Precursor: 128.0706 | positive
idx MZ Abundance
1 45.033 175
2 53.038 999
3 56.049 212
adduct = [M+H]+
neutral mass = 127.0633
formula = C6H9NO2
precursor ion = C6H10NO2+
np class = Amino acids and Peptides > Small peptides
smiles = O=C(O)C1=CCCNC1
name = Guvacine
main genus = Areca
instrument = Orbitrap ID-X
collision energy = NCE 60%
